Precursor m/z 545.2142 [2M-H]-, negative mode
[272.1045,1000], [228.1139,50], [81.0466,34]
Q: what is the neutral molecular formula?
C14H15N3O3
Molecular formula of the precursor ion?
C28H29N6O6-
Propose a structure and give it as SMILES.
Cn1nccc1C(=O)NCCc1ccc(C(=O)O)cc1
Instrument:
Bruker timsTOF Pro 2
Collision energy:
stepped 20/40/60 eV
Collision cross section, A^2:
225.7
